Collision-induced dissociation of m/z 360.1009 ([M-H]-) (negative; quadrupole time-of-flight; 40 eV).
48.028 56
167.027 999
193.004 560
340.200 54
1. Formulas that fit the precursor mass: C19H20ClNO4 (+0.3 ppm), C8H18F3N9S2 (+0.9 ppm), C10H19N9O2S2 (-5.9 ppm), C12H19N5O6S (+7.1 ppm), C13H26F2NO2PS2 (-8.0 ppm); 98 CHNOPSFCl formulas within 10 ppm
2. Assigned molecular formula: C19H20ClNO4
3. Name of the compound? 2-(5-chloro-2,3-dihydro-1-benzofuran-7-yl)-N-[(2S)-1-hydroxy-3-(4-hydroxyphenyl)propan-2-yl]acetamide
4. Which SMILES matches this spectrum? C(=O)(Cc1cc(Cl)cc2c1OCC2)NC(CO)Cc1ccc(O)cc1
